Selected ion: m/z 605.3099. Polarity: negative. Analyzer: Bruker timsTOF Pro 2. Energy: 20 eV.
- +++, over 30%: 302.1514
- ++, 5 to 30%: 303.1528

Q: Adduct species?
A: [2M-H]-
Q: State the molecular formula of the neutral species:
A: C16H21N3O3
Q: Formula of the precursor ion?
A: C32H41N6O6-
Q: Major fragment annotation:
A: 302.1514 C16H20N3O3-
